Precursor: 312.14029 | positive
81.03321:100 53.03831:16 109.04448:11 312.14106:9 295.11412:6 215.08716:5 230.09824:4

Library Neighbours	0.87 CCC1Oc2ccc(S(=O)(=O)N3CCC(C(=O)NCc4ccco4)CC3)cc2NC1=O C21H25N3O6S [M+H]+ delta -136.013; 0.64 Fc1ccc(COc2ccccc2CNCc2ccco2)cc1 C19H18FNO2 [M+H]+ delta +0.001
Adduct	[M+H]+
Formula	C19H18FNO2
Neutral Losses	H3N (ammonia) to 295.11412
Name	1-{3-[(2-fluorobenzyl)oxy]phenyl}-N-(furan-2-ylmethyl)methanamine
Smiles	Fc1ccccc1COc1cccc(CNCc2ccco2)c1
Instrument	Orbitrap ID-X
Collision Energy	NCE 15/20/60 merged
